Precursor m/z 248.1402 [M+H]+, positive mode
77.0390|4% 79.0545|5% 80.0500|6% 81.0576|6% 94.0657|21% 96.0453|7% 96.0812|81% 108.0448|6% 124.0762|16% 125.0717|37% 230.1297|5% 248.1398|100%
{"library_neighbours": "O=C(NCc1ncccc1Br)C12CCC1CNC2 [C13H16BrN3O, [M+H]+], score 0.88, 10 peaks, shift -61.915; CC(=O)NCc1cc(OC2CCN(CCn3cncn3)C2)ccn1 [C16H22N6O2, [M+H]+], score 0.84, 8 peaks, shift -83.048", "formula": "C13H17N3O2", "rdbe": "7", "groups": "amide, secondary amine, pyridine, pyrrolidine", "name": "rac-(1R,5R)-N-[(5-hydroxypyridin-3-yl)methyl]-3-azabicyclo[3.2.0]heptane-1-carboxamide", "smiles": "O=C(NCc1cncc(O)c1)C12CCC1CNC2", "instrument": "Bruker timsTOF Pro 2", "collision_energy": "stepped 20/40/60 eV", "ccs": "165.2"}
